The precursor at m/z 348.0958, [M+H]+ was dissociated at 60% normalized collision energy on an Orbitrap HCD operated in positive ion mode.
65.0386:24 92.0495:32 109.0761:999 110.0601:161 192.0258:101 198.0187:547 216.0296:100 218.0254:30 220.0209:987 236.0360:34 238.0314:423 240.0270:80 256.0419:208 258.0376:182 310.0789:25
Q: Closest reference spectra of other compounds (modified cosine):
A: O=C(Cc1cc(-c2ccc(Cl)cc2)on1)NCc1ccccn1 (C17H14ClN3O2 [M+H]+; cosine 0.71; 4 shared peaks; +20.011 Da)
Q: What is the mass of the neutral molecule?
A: 347.0882
Q: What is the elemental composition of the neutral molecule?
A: C17H12F3N3O2
Q: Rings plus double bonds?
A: 12
Q: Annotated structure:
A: Cc1ccnc(NC(=O)c2c[nH]c3c(C(F)(F)F)cccc3c2=O)c1
Q: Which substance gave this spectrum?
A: 4-hydroxy-N-(4-methylpyridin-2-yl)-8-(trifluoromethyl)quinoline-3-carboxamide
